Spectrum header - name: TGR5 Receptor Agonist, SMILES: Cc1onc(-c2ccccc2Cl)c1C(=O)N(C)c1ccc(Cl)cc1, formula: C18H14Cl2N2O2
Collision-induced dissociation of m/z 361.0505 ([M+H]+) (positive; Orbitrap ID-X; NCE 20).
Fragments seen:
strong (>30%): 178.0058 [C9H5ClNO+] 361.0508 [C18H15Cl2N2O2+]
medium (5-30%): 220.0165 [C11H7ClNO2+] 238.0271
weak (<5%): 168.0213 [C8H7ClNO+]
